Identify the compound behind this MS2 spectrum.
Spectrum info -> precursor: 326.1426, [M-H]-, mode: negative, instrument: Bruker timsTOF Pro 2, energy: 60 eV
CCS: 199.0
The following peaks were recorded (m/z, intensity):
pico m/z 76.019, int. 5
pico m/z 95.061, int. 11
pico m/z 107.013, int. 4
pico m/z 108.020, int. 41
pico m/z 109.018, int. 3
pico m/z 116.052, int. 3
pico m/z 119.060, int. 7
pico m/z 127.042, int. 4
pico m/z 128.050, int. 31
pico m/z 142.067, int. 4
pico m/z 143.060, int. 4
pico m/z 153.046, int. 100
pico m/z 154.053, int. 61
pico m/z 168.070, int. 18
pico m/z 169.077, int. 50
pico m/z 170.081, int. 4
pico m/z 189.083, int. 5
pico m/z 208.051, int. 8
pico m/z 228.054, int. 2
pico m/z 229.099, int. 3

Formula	C17H18FN5O
Smiles	CCn1cc(NC(=O)c2ccc(-n3nc(C)cc3C)c(F)c2)cn1
